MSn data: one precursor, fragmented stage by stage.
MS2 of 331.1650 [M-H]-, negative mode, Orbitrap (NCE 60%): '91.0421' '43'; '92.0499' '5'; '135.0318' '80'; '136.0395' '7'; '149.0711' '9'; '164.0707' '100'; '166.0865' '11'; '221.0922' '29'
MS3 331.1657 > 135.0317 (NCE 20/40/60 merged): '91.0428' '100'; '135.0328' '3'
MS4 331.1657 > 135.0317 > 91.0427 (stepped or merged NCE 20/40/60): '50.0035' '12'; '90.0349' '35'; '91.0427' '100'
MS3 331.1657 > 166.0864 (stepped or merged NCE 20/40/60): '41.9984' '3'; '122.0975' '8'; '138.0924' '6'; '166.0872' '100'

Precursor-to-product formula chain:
C18H23N2O4- -(C11H18NO2)-> C7H5NO2- -(CO2)-> C6H5N-
C18H23N2O4- -(C9H11NO2)-> C9H12NO2-
What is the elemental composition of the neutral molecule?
C18H24N2O4
Identify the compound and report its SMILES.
CCOC(=O)c1cccc(NC(=O)CNC(=O)C2CCCCC2)c1
